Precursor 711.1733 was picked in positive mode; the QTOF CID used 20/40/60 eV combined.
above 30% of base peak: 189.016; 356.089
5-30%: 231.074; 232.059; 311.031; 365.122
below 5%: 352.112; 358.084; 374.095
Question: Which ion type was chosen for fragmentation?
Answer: [2M+H]+
Question: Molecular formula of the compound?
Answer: C12H16F3N3O4S
